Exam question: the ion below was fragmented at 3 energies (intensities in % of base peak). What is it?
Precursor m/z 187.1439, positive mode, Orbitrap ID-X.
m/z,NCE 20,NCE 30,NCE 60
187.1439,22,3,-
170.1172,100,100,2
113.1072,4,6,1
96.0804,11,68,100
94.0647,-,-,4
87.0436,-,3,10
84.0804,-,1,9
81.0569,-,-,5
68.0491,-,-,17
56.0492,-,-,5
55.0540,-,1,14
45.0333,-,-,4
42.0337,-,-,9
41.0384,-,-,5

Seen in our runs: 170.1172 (C9H16NO2+) tops the low-energy scan, 96.0804 (C6H10N+) tops the high-energy scan.
How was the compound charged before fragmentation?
[M+H]+
List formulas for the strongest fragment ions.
170.1172 C9H16NO2+, 96.0804 C6H10N+, 68.0491 C4H6N+, 55.0540 C4H7+
Identify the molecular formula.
C9H18N2O2
Candidate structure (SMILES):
C1C(N)CCCN1CCC(=O)OC
